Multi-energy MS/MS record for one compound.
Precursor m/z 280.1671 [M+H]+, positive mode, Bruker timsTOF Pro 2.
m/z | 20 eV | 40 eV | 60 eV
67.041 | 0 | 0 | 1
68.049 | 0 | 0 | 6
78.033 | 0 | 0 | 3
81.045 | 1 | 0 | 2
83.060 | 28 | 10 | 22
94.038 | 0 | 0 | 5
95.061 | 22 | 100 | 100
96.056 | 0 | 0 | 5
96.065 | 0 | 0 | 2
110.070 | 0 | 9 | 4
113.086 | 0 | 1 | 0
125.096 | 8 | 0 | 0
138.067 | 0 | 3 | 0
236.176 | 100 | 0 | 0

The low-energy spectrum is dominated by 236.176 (C13H22N3O+), the high-energy spectrum by 95.061 (C5H7N2+).
Question: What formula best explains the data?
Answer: C14H21N3O3
Question: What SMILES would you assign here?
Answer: C(C)(C)(C)C1CC1C(=O)NC(C(=O)O)c1ccnn1C
